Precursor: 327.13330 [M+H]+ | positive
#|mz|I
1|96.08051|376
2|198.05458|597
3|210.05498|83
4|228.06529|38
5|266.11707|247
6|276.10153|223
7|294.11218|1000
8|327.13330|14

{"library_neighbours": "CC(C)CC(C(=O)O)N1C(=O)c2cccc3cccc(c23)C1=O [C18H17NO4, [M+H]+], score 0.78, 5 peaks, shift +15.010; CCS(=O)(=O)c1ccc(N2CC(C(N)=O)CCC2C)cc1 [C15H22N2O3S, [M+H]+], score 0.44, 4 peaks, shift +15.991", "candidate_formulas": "C13H19ClN6O2 (+0.7 ppm), C18H18N2O4 (-1.9 ppm), C12H27N2O2PS2 (+2.7 ppm), C11H20F6N2S (+2.7 ppm); 28 CHNOPSFCl formulas within 5 ppm", "formula": "C18H18N2O4", "class": "Isoquinolones and derivatives", "smiles": "O=C(CCCCCN1C(=O)c2cccc3cccc(c23)C1=O)NO", "name": "scriptaid", "instrument": "Orbitrap ID-X", "collision_energy": "20% (normalized)"}
